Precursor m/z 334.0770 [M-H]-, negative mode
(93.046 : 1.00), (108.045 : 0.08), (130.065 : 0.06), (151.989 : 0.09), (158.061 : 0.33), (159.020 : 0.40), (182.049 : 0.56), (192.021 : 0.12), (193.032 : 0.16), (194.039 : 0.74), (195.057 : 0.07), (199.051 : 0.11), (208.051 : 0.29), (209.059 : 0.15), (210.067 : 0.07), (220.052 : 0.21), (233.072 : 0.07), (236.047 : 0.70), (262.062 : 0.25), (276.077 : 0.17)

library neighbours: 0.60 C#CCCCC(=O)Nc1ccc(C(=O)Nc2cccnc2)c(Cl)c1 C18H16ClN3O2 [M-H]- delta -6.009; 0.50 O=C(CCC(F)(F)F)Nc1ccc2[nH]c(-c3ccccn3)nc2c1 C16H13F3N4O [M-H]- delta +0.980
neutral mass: 335.0837
formula: C16H15ClFN3O2
name: 2-chloro-4-(2-fluoro-2-methylpropanamido)-N-(pyridin-3-yl)benzamide
smiles: CC(C)(F)C(=O)Nc1ccc(C(=O)Nc2cccnc2)c(Cl)c1
instrument: Bruker timsTOF Pro 2
collision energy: 60 eV
ccs: 180.7
